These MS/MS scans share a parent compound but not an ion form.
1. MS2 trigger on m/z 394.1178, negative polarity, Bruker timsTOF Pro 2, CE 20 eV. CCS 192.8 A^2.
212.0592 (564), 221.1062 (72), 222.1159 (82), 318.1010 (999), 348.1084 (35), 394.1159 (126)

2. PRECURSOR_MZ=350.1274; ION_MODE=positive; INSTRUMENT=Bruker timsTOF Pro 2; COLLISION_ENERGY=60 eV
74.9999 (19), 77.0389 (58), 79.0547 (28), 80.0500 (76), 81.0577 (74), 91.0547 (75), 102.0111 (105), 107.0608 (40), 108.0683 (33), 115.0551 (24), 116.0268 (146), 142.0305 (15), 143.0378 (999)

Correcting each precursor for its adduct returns 349.1196 from 394.1178 as [M+HCOO]-; 349.1201 from 350.1274 as [M+H]+.
1. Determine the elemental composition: C17H20ClN3O3
2. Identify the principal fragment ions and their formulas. from the [M+HCOO]- precursor, 318.1010 C16H17ClN3O2-; 212.0592 C9H11ClN3O-
3. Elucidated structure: Cc1nn(CC(=O)N2CCOc3ccccc3C2CO)c(C)c1Cl
